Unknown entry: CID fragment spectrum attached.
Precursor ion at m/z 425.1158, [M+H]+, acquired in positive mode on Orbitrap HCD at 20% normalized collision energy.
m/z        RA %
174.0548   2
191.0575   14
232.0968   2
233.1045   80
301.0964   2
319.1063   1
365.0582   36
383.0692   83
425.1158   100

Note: [M+H]+ assumed; M = 425.1158 - 1.0073 = 424.1085 Da.
formula_candidates=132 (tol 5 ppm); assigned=C22H20N2O5S; error=-1.8 ppm; rdbe=14
Diagnostic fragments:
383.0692 C19H15N2O5S+, loss of propene (C3H6)
365.0582 C19H13N2O4S+, loss of C3H8O
233.1045 C13H15NO3+, loss of C9H6NO2S
191.0575 C10H9NO3+, loss of C12H12NO2S
Structural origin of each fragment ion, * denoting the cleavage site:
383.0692 *OC(=O)c1c(C)oc2ccc(NS(=O)(=O)c3cccc4cccnc34)cc12
365.0582 *C(=O)c1c(C)oc2ccc(NS(=O)(=O)c3cccc4cccnc34)cc12
233.1045 *Nc1ccc2oc(C)c(C(=O)OC(C)C)c2c1
191.0575 *Nc1ccc2oc(C)c(C(=O)O*)c2c1
Formula C22H20N2O5S - structure Cc1oc2ccc(NS(=O)(=O)c3cccc4cccnc34)cc2c1C(=O)OC(C)C.
